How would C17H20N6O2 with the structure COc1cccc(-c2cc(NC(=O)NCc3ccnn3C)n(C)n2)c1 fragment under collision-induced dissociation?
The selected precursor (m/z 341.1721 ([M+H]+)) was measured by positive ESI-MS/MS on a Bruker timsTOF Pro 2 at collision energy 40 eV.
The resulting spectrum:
MAJOR: 204.1141 215.0697 230.0931 | MODERATE: 161.0956 189.0906 | MINOR: 95.0605 138.0667
